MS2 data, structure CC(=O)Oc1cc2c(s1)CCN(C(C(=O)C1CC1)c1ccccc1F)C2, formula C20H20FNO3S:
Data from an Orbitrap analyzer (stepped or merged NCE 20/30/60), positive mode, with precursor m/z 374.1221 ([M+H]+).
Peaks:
abundant (> 30 %): 149.0761 [C10H10F+]; 177.0715 [C11H10FO+]; 206.0979 [C12H13FNO+]. less abundant (5–30 %): 109.0447 [C7H6F+]; 135.0605 [C9H8F+]; 149.0399 [C9H6FO+]; 374.1222 [C20H21FNO3S+]. low abundance (≤ 5 %): 79.0212; 129.0698 [C10H9+]; 147.0605 [C10H8F+]; 332.1118 [C18H19FNO2S+].
